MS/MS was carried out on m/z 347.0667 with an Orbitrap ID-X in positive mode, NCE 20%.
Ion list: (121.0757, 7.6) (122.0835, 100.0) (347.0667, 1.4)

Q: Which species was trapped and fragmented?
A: [M+H-H2O]+
Q: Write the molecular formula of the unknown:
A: C14H15F3N2O4S
Q: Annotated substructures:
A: alcohol; sulfonamide; benzene ring; trifluoromethyl
Q: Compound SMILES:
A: Cn1cccc1C(O)CNS(=O)(=O)c1ccc(OC(F)(F)F)cc1
